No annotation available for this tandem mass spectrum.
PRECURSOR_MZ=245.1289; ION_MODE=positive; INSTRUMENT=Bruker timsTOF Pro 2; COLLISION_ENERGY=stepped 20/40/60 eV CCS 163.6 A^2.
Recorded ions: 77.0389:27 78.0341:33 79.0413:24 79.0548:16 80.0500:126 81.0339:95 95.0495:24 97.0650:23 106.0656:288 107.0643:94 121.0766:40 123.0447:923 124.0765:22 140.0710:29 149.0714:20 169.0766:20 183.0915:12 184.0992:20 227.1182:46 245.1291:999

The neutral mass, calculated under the [M+H]+ assumption, is 245.1289 - 1.0073 = 244.1216 Da.
Q: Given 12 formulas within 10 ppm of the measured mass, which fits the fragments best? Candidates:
C7H16N8S -1.0 ppm, 86%
C14H16N2O2 +1.8 ppm, 95%
C11H17FN2O3 -2.9 ppm, 89%
C9H17ClN6 +5.3 ppm, 81%
Most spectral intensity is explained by C14H16N2O2; it sits at +1.8 ppm with RDBE 8.
So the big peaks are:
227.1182 C14H15N2O+, loss of water (H2O)
123.0447 C7H7O2+, loss of C7H10N2
121.0766 C7H9N2+, loss of C7H8O2
106.0656 C7H8N+, loss of C7H9NO2
81.0339 C5H5O+, loss of C9H12N2O
80.0500 C5H6N+, loss of C9H11NO2
78.0341 C5H4N+, loss of C9H13NO2
Fragmentation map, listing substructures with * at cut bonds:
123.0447 *C(=O)c1cc(C)oc1C
121.0766 *NC(C)c1cccnc1
106.0656 *C(C)c1cccnc1
80.0500 *c1cccnc1
The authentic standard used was 2,5-dimethyl-N-[1-(pyridin-3-yl)ethyl]furan-3-carboxamide, C14H16N2O2, SMILES Cc1cc(C(=O)NC(C)c2cccnc2)c(C)o1.
A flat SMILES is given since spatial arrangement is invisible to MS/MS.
